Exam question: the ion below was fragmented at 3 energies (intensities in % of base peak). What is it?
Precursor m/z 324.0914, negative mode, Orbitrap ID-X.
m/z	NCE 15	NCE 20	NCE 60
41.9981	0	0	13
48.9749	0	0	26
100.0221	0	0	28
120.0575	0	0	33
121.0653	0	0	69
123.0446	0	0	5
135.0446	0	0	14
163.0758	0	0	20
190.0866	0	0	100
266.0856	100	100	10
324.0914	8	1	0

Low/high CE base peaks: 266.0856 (C13H16NO3S-) / 190.0866 (C11H12NO2-).
Which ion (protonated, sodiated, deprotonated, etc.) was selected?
[M-H]-
Which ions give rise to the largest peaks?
266.0856 C13H16NO3S-, 190.0866 C11H12NO2-, 163.0758 C10H11O2-, 135.0446 C8H7O2-, 121.0653 C8H9O-, 120.0575 C8H8O-, 100.0221 C4H6NS-, 48.9749 HOS-
Formula:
C15H19NO5S
Report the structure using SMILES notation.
Cc1cc(C(=O)N2CC[S+]([O-])CC2)cc(C)c1OCC(=O)O
